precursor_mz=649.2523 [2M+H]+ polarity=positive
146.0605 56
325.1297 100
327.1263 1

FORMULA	C17H16N4O3
SMILES	O=C(NCc1ccc2c(c1)CNC2=O)c1cc(=O)[nH]c(C2CC2)n1
INSTRUMENT	Bruker timsTOF Pro 2
COLLISION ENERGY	20/40/60 eV combined
CCS	189.5
